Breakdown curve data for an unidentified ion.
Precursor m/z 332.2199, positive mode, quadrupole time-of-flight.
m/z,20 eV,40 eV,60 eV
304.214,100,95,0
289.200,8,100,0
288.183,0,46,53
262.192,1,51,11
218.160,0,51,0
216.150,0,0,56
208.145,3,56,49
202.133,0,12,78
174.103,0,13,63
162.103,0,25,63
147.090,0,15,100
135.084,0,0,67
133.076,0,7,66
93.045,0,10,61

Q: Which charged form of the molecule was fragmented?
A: [M+H]+
Q: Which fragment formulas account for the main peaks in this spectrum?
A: 262.192 C15H24N3O+, 216.150 C13H18N3+, 208.145 C11H18N3O+, 202.133 C12H16N3+, 174.103 C10H12N3+, 162.103 C9H12N3+, 147.090 C9H11N2+, 133.076 C8H9N2+
Q: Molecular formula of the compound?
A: C16H25N7O
Q: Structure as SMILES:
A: COCc1cc(N2CCC(Cc3nnn[nH]3)C2)nc(C(C)(C)C)n1
